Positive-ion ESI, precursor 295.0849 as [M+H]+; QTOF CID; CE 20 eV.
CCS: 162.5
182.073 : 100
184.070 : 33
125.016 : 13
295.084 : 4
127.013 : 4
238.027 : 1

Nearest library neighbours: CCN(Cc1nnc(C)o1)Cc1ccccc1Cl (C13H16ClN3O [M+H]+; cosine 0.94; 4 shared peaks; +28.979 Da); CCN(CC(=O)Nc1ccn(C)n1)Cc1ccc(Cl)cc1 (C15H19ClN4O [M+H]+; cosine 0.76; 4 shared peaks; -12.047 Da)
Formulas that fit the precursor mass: C14H15ClN2O3 (+1.7 ppm), C11H19Cl2F3O (+3.8 ppm), C10H8F2N8O (-4.4 ppm); 50 CHNOPSFCl formulas within 10 ppm
Top-ranked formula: C14H15ClN2O3
Product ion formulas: 182.073 C10H13ClN+; 125.016 C7H6Cl+
Do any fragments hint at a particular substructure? 125.016 = chlorobenzyl
SMILES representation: CCN(Cc1nc(C(=O)O)co1)Cc1ccccc1Cl
Putative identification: 2-({[(2-chlorophenyl)methyl](ethyl)amino}methyl)-1,3-oxazole-4-carboxylic acid
